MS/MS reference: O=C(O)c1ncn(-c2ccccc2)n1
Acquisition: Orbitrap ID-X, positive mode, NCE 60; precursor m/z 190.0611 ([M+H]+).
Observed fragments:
51.0227(67),
53.0384(62),
63.0227(45),
65.0383(1000),
77.0383(283) <C6H5+>,
89.0383(65),
90.0336(275),
92.0492(227),
95.0489(888),
104.0493(42),
105.0445(217),
108.0442(31),
117.0445(788),
144.0555(46) <C8H6N3+>,
145.0396(29),
190.0612(303) <C9H8N3O2+>
